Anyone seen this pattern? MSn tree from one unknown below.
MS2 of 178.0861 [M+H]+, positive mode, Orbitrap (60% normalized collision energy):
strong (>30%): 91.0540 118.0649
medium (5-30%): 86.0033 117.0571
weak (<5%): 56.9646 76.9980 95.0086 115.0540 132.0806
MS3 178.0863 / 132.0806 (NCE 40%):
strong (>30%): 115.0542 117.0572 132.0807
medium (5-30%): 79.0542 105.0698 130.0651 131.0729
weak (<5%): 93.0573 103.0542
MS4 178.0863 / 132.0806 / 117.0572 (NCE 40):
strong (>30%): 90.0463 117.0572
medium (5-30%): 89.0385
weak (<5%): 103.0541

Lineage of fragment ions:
C10H12NO2+, minus CH2O2 gives C9H10N+, minus CH3 gives C8H7N+
1. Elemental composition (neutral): C10H11NO2
2. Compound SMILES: O=C(O)CC1CNc2ccccc21
